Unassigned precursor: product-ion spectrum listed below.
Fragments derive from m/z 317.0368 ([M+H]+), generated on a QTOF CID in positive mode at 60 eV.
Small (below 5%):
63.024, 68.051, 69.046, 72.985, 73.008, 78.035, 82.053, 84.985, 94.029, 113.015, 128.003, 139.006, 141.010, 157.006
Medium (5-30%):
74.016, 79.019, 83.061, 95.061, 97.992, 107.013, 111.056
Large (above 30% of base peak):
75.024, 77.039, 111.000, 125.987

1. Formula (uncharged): C12H13ClN2O4S
2. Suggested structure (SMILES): COc1ccc(S(=O)(=O)NCCc2cnoc2)cc1Cl
